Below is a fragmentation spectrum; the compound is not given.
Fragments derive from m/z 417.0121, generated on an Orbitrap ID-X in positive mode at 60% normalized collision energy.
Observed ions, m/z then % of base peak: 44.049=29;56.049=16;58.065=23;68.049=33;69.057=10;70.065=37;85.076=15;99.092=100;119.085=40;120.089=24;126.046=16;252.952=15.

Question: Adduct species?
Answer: [M+H]+
Question: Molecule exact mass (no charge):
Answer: 416.0055
Question: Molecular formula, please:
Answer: C15H17IN2O2S
Question: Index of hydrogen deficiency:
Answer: 8
Question: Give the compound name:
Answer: ML-7
Question: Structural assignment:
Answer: O=S(=O)(c1cccc2c(I)cccc12)N1CCCNCC1
